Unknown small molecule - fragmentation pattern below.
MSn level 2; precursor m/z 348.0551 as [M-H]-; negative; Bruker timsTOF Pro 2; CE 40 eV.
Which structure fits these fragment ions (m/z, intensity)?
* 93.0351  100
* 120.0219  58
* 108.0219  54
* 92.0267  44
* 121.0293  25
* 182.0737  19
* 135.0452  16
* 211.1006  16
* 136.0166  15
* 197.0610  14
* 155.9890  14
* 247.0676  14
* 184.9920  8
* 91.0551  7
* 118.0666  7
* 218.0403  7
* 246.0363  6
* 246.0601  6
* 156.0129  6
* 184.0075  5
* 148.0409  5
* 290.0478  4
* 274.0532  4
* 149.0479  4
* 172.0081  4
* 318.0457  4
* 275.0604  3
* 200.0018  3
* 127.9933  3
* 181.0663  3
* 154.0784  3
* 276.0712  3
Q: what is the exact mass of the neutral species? 349.0620
Ion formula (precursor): C16H14NO6S-
Base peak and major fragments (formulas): 120.0219 C7H4O2-; 108.0219 C6H4O2-; 93.0351 C6H5O-
Interpret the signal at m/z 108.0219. C6H4O2-
Name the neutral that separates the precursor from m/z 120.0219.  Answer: C9H10NO4S
Anyone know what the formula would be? C16H15NO6S
Hydrogen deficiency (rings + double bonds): 10
Please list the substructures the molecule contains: carboxylic acid; sulfonamide; benzene ring
So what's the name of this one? 4-[2-(1,3-dioxaindane-5-sulfonamido)ethyl]benzoic acid
Predicted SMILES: O=C(O)c1ccc(CCNS(=O)(=O)c2ccc3c(c2)OCO3)cc1
